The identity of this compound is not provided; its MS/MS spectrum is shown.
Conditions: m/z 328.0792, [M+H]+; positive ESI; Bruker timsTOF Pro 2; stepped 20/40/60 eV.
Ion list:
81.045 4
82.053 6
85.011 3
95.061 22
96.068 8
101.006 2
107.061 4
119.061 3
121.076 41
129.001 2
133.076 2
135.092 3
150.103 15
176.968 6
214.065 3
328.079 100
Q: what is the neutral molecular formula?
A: C13H17N3O3S2
Q: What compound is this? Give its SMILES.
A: COc1ccsc1S(=O)(=O)NCC1CCc2nccn2C1
